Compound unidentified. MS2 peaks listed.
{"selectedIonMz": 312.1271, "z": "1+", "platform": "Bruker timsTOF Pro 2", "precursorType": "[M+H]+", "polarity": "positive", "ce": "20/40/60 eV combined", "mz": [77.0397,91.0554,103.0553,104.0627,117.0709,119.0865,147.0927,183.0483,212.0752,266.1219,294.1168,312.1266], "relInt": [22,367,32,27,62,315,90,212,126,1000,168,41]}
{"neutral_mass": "311.1191", "precursor_ion": "C15H22NO4S+", "fragments": "294.1168 C15H20NO3S+, 266.1219 C14H20NO2S+, 212.0752 C10H14NO2S+, 183.0483 C9H11O2S+, 119.0865 C9H11+, 117.0709 C9H9+, 103.0553 C8H7+, 91.0554 C7H7+", "neutral_losses": "H2O (water) to 294.1168, CH2O2 (formic acid (or H2O + CO)) to 266.1219", "formula": "C15H21NO4S", "rdbe": "6", "groups": "carboxylic acid; sulfonamide; benzene ring; piperidine", "smiles": "CC(C)c1ccc(S(=O)(=O)N2CCCC(C(=O)O)C2)cc1", "name": "1-[4-(propan-2-yl)benzenesulfonyl]piperidine-3-carboxylic acid"}
